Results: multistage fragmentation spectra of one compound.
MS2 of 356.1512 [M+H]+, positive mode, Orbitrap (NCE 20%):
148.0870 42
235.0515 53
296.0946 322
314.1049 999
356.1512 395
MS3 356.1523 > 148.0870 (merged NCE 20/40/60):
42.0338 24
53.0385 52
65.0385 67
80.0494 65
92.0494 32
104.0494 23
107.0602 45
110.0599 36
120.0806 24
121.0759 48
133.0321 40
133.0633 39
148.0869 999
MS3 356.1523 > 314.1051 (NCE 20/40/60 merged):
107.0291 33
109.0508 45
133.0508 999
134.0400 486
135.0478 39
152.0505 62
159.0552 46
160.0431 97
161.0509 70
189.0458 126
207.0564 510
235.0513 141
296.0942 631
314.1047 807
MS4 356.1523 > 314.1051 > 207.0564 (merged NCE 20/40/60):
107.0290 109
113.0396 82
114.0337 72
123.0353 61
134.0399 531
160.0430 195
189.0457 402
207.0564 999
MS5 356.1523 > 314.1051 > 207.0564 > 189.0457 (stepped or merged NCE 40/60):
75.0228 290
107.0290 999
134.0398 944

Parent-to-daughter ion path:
C18H19FN5O2+ -(C10H9FN2O2)-> C8H10N3+
C18H19FN5O2+ -(C3H6)-> C15H13FN5O2+
1. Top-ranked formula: C18H18FN5O2
2. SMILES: CC(C)N(C(=O)c1nn(-c2ccc(F)cc2)ccc1=O)c1cnn(C)c1
